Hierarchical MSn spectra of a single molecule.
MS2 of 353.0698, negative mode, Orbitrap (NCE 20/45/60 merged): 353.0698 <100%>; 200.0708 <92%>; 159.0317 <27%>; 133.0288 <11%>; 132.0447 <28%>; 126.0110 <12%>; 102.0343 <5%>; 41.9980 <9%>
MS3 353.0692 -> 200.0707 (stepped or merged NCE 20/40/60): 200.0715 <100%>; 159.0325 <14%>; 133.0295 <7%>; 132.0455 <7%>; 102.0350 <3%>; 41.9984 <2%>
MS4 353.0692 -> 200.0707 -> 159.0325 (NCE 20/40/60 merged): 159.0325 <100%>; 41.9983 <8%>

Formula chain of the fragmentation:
C19H14ClN2O3- -(C7H4ClNO)-> C12H10NO2- -(C3H5)-> C9H5NO2-
1. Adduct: [M-H]-
2. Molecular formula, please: C19H15ClN2O3
3. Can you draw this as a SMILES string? O=C(Nc1cccc(Cl)c1)c1oc2ccccc2c1NC(=O)C1CC1
